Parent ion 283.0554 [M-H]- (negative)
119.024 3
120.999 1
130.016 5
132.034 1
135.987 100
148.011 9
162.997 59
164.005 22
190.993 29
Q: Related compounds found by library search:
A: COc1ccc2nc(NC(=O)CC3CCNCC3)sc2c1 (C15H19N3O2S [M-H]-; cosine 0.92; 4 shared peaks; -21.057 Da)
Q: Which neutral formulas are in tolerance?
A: C7H14ClFN6OS (+1.6 ppm), C10H7F3N6O (-2.3 ppm), C15H12N2O2S (+2.6 ppm); 45 CHNOPSFCl formulas within 10 ppm
Q: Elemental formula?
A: C15H12N2O2S
Q: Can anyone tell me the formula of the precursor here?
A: C15H11N2O2S-
Q: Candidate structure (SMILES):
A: CC(=O)Nc1nc2ccc(Oc3ccccc3)cc2s1
Q: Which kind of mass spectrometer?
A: Bruker timsTOF Pro 2
Q: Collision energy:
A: 60 eV
Q: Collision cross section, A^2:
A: 168.7
